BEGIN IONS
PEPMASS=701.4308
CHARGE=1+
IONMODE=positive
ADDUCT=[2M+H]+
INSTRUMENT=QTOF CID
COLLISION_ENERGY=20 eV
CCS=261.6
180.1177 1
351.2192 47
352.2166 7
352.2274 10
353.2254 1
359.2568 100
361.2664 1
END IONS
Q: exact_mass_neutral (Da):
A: 350.2107
Q: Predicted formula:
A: C21H26N4O
Q: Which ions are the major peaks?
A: 351.2192 C21H27N4O+
